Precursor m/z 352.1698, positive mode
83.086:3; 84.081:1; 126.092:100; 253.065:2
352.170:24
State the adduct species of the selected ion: [M+H]+. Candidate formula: C17H25N3O3S. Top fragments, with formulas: 126.092 C7H12NO+, 83.086 C6H11+. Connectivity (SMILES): CC1CCN(C(=O)N2CCN(S(=O)(=O)c3ccccc3)CC2)CC1. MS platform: Bruker timsTOF Pro 2. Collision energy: 20 eV. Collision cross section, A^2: 179.1.
